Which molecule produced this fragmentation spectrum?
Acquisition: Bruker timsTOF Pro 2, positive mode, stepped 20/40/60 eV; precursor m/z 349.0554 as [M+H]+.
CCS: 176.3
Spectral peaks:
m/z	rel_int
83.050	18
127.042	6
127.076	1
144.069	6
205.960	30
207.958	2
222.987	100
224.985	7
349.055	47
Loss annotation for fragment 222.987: C7H10O2
Determine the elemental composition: C16H17BrN2O2
Inferred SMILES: O=C(CC1CCOCC1)Nc1nccc2cc(Br)ccc12
